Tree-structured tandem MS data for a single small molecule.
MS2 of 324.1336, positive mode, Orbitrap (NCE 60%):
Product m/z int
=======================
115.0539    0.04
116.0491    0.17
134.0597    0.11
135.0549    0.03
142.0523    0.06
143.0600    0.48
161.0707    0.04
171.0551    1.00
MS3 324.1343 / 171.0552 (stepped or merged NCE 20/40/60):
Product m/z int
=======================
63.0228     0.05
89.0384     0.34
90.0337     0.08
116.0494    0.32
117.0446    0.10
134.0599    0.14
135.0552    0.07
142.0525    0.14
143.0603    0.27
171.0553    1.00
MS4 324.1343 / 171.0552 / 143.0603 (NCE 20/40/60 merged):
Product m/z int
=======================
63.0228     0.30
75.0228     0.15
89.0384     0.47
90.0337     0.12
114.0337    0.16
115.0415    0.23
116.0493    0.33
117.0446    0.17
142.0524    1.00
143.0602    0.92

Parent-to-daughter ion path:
C18H18N3O3+, minus C8H11NO2 gives C10H7N2O+, minus CO gives C9H7N2+
Ionized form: [M+H]+. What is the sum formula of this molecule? C18H17N3O3. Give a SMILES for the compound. COc1ccc(NC(=O)c2ccc(-n3cccn3)cc2)c(OC)c1. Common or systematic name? N-(2,4-dimethoxyphenyl)-4-(1H-pyrazol-1-yl)benzamide.
